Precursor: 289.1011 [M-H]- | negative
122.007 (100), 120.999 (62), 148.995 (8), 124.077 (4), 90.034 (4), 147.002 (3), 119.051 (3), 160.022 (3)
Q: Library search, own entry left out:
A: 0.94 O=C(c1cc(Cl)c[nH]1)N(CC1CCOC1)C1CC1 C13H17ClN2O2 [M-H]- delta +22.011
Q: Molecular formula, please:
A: C15H18N2O2S
Q: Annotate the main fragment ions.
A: 148.995 C7H3NOS-, 124.077 C7H10NO-, 122.007 C6H4NS-, 120.999 C6H3NS-, 90.034 C6H4N-
Q: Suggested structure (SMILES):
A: CC1CN(C(=O)c2cc3sccc3[nH]2)CC2(CCC2)O1
Q: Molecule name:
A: 6-methyl-8-{4H-thieno[3,2-b]pyrrole-5-carbonyl}-5-oxa-8-azaspiro[3.5]nonane
Q: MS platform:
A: Bruker timsTOF Pro 2
Q: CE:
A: 60 eV
Q: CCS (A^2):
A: 180.1
